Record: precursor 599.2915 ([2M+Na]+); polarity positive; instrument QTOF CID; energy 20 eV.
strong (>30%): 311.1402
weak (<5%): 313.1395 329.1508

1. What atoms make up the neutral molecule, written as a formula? C13H24N2O3S
